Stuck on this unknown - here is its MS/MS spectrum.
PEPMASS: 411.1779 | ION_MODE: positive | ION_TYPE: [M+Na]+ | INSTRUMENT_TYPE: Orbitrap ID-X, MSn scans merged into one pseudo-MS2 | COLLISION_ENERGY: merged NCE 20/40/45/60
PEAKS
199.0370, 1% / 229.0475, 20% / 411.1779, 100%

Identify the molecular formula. C22H28O6. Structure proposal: COc1c(C)c2c(c(O)c1CC=C(C)CCC=C(C)CCC(=O)O)C(=O)OC2. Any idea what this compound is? Mycophenolic acid IV.
